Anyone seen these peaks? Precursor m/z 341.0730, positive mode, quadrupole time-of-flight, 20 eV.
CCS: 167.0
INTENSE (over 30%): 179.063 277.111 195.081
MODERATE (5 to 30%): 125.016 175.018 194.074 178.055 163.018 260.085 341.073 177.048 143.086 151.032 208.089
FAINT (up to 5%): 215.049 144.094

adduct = [M+H]+
formula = C15H17ClN2O3S
smiles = O=S(=O)(Cc1ccon1)N1CCCCC1c1cccc(Cl)c1
